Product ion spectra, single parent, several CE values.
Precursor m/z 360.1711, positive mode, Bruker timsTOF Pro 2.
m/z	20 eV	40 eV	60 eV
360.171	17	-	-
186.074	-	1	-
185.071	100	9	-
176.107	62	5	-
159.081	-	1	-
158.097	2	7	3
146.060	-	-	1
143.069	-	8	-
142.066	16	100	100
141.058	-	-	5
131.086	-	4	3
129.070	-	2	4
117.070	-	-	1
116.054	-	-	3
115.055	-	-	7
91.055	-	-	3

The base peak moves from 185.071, C11H9N2O+, at the lowest energy to 142.066, C10H8N+, at the highest.
Adduct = [M+H]+
Fragments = 185.071 C11H9N2O+, 176.107 C11H14NO+, 142.066 C10H8N+
Formula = C22H21N3O2
Smiles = O=C(NCc1cccc2cccnc12)N1CCC2(C1)OCc1ccccc12
